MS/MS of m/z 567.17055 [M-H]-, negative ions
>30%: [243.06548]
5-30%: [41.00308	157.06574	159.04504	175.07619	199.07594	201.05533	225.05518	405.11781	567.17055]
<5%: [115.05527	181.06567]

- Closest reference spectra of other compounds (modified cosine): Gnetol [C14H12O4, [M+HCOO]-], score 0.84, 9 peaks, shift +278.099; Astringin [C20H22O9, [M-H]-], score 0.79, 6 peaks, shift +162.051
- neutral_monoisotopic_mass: 568.1792
- Predicted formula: C26H32O14
- how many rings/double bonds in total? 11
- Any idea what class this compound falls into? Stilbene glycosides
- Natural-product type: Shikimates and Phenylpropanoids / Stilbenoids / Monomeric stilbenes
- Annotated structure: OCC1OC(Oc2cc(O)cc(C=Cc3ccc(OC4OC(CO)C(O)C(O)C4O)cc3O)c2)C(O)C(O)C1O
- What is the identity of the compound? Mulberroside A
- Typical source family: Moraceae
- Which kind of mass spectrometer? Orbitrap ID-X, MSn scans merged into one pseudo-MS2
- CE: stepped or merged NCE 20/30/40/60
